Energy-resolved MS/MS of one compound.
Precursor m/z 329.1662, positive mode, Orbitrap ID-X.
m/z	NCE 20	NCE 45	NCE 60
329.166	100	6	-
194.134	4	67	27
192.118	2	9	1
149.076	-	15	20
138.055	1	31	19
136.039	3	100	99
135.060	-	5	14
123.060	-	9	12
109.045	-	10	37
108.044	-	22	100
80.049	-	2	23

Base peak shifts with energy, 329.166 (C19H22FN2O2+) first, then 108.044 (C6H6NO+) at the top of the ramp.
- In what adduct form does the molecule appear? [M+H]+
- Annotate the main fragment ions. 194.134 C12H17FN+; 149.076 C10H10F+; 138.055 C7H8NO2+; 136.039 C7H6NO2+; 135.060 C9H8F+; 123.060 C8H8F+; 109.045 C7H6F+; 108.044 C6H6NO+
- Write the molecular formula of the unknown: C19H21FN2O2
- Elucidated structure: Cc1cc(=O)[nH]cc1C(=O)N1CCCC(c2ccc(F)cc2)CC1
